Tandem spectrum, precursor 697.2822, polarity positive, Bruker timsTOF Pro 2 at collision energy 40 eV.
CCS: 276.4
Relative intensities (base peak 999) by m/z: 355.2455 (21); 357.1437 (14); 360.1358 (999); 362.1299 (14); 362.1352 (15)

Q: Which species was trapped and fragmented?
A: [2M+Na]+
Q: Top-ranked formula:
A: C16H23N3O3S
Q: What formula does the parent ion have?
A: C32H46N6NaO6S2+
